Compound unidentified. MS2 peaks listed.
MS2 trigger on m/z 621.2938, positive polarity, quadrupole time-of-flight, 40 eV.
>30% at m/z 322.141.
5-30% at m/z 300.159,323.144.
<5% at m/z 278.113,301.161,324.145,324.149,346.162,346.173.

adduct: [2M+Na]+
formula: C18H21NO3
groups: lactone, amide, benzene ring
smiles: CN(C(=O)CC1OC(=O)c2ccccc21)C(C1CC1)C1CC1
name: N-(dicyclopropylmethyl)-N-methyl-2-(3-oxo-1,3-dihydro-2-benzofuran-1-yl)acetamide
